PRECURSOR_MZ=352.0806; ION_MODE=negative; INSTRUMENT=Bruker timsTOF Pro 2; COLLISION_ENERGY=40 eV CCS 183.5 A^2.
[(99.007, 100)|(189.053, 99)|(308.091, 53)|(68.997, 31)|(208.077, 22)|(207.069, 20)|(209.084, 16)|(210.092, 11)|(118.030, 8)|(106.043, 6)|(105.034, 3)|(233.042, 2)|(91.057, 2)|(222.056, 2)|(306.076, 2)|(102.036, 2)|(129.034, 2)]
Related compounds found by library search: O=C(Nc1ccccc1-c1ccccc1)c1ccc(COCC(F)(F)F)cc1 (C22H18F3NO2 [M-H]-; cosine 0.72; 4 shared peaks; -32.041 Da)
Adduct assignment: [M-H]-
Formula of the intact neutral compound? C17H14F3NO4
Major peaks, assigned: 308.091 C16H13F3NO2-, 210.092 C14H12NO-, 208.077 C14H10NO-, 207.069 C14H9NO-, 189.053 C9H8F3O-, 118.030 C7H4NO-, 99.007 C2H2F3O-, 68.997 CF3-
Report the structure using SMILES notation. O=C(Nc1ccccc1C(=O)O)c1ccc(COCC(F)(F)F)cc1
